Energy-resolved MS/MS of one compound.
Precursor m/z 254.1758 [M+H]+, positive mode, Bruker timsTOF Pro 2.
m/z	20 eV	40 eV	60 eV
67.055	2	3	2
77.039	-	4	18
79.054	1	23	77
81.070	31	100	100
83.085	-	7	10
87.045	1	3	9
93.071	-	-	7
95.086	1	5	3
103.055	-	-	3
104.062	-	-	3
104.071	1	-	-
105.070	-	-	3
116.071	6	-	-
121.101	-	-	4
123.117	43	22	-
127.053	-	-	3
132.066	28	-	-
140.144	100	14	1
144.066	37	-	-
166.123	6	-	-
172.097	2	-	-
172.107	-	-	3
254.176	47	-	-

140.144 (C9H18N+) rules the low-energy spectrum, and 81.070 (C6H9+) rules the high-energy one.
Fragment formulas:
144.066 C6H10NO3+; 140.144 C9H18N+; 132.066 C5H10NO3+; 123.117 C9H15+; 81.070 C6H9+; 79.054 C6H7+; 77.039 C6H5+
Based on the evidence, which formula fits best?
C14H23NO3
Structure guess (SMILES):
O=C(NC1CC1C1CCCCC1)C1(O)CCOC1
